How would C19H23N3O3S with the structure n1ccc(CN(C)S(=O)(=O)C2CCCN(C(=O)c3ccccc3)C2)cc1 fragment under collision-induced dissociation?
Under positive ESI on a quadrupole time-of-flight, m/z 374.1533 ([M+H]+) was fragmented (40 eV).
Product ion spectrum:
77.038:12 80.049:6 105.033:100 107.061:24 121.076:32 122.084:54 188.107:12
CCS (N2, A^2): 181.8
